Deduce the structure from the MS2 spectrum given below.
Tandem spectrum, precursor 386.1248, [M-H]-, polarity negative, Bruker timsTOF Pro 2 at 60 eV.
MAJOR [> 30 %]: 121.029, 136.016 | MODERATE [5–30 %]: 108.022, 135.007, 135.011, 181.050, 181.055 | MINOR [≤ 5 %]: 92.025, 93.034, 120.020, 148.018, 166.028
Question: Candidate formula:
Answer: C20H21NO7
Question: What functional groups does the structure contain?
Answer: ester; amide; methoxy; benzene ring
Question: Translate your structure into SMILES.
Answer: COC(=O)c1ccc(OC)cc1OCC(=O)Nc1ccc2c(c1)OCCCO2
